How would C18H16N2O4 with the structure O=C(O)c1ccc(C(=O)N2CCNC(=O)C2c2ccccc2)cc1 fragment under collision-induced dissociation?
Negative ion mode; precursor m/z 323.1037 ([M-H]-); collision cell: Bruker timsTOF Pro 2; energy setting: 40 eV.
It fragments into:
strong (>30%): 146.0590 192.0803 193.0656 279.1109
medium (5-30%): 117.0338 120.0460 132.0438 235.0600
